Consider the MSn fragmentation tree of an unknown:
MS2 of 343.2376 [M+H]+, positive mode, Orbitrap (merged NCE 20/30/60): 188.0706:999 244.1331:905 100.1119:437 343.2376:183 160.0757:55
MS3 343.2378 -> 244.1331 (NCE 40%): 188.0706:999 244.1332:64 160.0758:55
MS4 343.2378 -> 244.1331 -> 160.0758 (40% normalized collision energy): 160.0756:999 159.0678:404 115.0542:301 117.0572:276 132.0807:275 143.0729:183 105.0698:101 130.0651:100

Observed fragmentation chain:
C21H31N2O2+ -(C6H13N)-> C15H18NO2+ -(C5H8O)-> C10H10NO+
What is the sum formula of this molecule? C21H30N2O2
Structure, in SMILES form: Cc1[nH]c2ccc(OCC(C)C)cc2c(=O)c1CN1CCC(C)CC1
